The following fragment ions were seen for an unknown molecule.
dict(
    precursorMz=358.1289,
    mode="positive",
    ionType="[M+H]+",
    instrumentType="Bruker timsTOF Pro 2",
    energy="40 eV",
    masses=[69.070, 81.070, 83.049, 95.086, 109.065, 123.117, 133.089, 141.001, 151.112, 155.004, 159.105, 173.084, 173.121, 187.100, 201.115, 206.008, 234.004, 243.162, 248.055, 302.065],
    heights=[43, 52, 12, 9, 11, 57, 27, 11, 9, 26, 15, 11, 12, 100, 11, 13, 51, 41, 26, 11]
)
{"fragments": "187.100 C12H13NO+; 123.117 C9H15+; 81.070 C6H9+", "formula": "C17H21F2NO3S", "groups": "amide; sulfone; benzene ring", "smiles": "CC(C)=CC1C(C(=O)Nc2ccc(S(=O)(=O)C(F)F)cc2)C1(C)C"}
